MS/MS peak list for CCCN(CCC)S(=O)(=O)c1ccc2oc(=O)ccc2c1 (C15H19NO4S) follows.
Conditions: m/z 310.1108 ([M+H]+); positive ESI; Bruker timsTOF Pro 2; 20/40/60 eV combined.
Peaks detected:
over 30% at m/z 89.039 / 117.034 [C8H5O+] / 208.992 [C9H5O4S+] / 226.018 [C9H8NO4S+] / 268.065 [C12H14NO4S+].
5 to 30% at m/z 72.082 [C4H10N+] / 100.112 [C6H14N+] / 145.029 [C9H5O2+] / 161.025 / 173.036 / 310.112 [C15H20NO4S+].
up to 5% at m/z 63.023 / 163.042.
CCS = 168.6
